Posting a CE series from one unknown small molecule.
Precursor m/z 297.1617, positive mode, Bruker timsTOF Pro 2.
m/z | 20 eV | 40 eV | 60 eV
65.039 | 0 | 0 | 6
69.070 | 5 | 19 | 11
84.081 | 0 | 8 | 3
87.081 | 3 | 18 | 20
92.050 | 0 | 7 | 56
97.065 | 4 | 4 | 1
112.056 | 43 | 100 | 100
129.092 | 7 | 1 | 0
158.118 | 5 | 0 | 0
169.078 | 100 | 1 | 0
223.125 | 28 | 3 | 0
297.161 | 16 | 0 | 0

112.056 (C6H7FN+) becomes the base peak at high energy, while 169.078 (C8H10FN2O+) holds that role at low energy.
Precursor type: [M+H]+
Interpreted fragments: 223.125 C12H16FN2O+; 169.078 C8H10FN2O+; 112.056 C6H7FN+; 92.050 C6H6N+; 87.081 C5H11O+; 69.070 C5H9+
Predicted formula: C15H21FN2O3
Enter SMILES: CCC(C)(CC(=O)OC)NCC(=O)Nc1ccccc1F
